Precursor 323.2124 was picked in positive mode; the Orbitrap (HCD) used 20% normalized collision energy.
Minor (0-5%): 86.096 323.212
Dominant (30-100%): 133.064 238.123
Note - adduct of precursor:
[M+H]+
What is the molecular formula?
C21H26N2O
Please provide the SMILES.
Cc1ccc(C(=O)Nc2ccc(CN3CCCCC3)cc2)cc1C
